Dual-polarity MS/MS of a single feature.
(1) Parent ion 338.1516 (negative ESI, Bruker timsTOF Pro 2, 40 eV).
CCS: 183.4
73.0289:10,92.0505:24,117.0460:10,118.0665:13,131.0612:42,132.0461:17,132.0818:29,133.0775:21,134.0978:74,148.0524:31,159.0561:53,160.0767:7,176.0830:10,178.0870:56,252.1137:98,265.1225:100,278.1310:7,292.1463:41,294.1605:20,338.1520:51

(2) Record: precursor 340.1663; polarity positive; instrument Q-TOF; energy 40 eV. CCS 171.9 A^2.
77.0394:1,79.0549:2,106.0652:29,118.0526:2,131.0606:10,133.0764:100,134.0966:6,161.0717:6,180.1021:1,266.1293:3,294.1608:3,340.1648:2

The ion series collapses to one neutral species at 339.1589 from 338.1516 as [M-H]-; 339.1590 from 340.1663 as [M+H]+.
1. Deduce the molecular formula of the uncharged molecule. C19H21N3O3
2. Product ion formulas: from the [M+H]+ precursor, 161.0717 C9H9N2O+, 134.0966 C9H12N+, 133.0764 C8H9N2+, 131.0606 C8H7N2+, 106.0652 C7H8N+
3. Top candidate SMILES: c1(NC(=O)C2CCc3ncncc3C2)ccc(CC(C)C(=O)O)cc1
